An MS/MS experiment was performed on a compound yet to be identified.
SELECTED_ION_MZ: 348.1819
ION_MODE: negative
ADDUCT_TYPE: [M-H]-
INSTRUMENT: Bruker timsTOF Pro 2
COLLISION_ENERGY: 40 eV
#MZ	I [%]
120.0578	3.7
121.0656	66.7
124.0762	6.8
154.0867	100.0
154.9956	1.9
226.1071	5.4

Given [M-H]-, one obtains M = 348.1819 + 1.0073 = 349.1892 Da.
Even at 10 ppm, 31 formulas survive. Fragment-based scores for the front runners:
C19H27NO5 +0.7 ppm, 99%
C13H28N5O4P +3.7 ppm, 100%
C12H24FN7O4 +5.1 ppm, 100%
C15H23N7O3 +8.4 ppm, 99%
Equal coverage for C19H27NO5 and C13H28N5O4P in the MS/MS; the formula we report is C19H27NO5 (+0.7 ppm, RDBE 7).
Major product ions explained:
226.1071 C11H16NO4-, loss of C8H10O
154.0867 C8H12NO2-, loss of C11H14O3
124.0762 C7H10NO-, loss of C12H16O4
121.0656 C8H9O-, loss of C11H17NO4
120.0578 C8H8O-, loss of C11H18NO4
The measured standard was 3-[3-(2,3-dimethylphenoxy)-N-(oxan-4-yl)propanamido]propanoic acid (C19H27NO5), SMILES Cc1cccc(OCCC(=O)N(CCC(=O)O)C2CCOCC2)c1C.
